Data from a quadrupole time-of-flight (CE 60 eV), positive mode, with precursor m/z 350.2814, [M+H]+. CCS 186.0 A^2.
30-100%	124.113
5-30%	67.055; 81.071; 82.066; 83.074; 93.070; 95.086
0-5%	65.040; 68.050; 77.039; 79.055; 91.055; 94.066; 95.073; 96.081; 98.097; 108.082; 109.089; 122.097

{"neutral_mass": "349.2729", "fragments": "124.113 C8H14N+; 83.074 C5H9N+; 82.066 C5H8N+", "formula": "C20H35N3O2", "smiles": "COCCC1(C(=O)N2CCN(C3CC4CCC(C3)N4C)CC2)CCC1"}
